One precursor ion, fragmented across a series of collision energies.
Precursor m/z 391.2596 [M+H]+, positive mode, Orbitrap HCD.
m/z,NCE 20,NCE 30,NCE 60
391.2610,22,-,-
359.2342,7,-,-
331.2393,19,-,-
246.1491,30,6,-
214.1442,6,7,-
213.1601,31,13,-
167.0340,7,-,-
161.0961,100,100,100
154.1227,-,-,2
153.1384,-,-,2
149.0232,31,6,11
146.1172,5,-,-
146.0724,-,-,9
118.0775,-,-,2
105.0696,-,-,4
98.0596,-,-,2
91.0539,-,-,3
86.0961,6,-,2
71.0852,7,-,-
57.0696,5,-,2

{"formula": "C22H34N2O4", "smiles": "COC(=O)C(CC(C)C)NC(=O)CCCNC(=O)c1ccc(C(C)(C)C)cc1"}
